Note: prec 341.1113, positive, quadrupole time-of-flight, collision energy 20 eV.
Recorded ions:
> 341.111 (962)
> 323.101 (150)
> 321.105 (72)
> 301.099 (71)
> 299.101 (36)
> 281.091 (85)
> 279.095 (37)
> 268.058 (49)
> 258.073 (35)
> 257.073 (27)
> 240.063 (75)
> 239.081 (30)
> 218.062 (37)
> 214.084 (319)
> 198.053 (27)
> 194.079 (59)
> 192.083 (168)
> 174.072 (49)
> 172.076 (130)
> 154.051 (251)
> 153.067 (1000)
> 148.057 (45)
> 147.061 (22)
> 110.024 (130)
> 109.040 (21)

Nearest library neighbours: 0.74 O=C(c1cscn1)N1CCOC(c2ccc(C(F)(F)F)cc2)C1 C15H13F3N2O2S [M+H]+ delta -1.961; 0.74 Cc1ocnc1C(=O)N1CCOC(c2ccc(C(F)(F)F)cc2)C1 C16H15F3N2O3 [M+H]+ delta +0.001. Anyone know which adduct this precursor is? [M+H]+. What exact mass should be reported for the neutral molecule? 340.1035. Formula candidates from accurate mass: C11H13FN8O4 (-1.0 ppm), C16H15F3N2O3 (+1.6 ppm), C15H26Cl2O2S (+2.8 ppm), C21H18ClFO (+2.9 ppm), C16H21ClN2O2S (+8.2 ppm); 87 CHNOPSFCl formulas within 10 ppm. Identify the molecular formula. C16H15F3N2O3. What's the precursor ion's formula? C16H16F3N2O3+. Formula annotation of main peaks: 323.101 C16H14F3N2O2+, 214.084 C11H11F3N+, 154.051 C7H8NO3+. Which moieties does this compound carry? amide; benzene ring; morpholine; trifluoromethyl. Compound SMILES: Cc1cc(C(=O)N2CCOC(c3ccccc3C(F)(F)F)C2)no1.
